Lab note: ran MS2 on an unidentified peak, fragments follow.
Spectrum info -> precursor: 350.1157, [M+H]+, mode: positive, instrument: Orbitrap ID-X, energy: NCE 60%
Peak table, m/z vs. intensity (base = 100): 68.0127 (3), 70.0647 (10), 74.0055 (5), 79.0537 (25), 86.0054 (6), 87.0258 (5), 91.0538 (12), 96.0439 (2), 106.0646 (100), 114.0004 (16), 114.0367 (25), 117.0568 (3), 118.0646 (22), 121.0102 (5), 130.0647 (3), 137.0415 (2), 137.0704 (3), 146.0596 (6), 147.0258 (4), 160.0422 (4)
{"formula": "C16H19N3O4S", "smiles": "c1cccc(C(N)C(=O)NC2C(=O)N3C2SC(C)(C)C3C(=O)O)c1", "name": "Ampicillin"}
